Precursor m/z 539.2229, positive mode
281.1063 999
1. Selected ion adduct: [2M+Na]+
2. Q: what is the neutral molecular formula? C15H15FN2O
3. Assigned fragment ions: 281.1063 C15H15FN2NaO+
4. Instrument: Bruker timsTOF Pro 2
5. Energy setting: 20/40/60 eV combined
6. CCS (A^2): 224.8
